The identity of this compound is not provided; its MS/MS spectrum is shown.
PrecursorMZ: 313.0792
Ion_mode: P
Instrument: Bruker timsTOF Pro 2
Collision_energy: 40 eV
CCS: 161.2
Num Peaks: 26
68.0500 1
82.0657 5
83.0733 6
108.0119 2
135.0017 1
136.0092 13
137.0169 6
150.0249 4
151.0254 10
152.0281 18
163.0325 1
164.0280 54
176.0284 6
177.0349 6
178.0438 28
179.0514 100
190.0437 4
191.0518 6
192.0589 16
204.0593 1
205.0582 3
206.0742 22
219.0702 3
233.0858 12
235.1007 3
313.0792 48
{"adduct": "[M+H]+", "formula": "C12H16N4O2S2", "smiles": "CS(=O)(=O)N1CCCN(c2ncnc3sccc23)CC1"}
